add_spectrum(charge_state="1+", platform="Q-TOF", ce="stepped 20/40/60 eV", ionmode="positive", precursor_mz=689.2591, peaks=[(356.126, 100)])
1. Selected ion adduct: [2M+Na]+
2. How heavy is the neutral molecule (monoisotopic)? 333.1365
3. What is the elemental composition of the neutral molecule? C21H19NO3
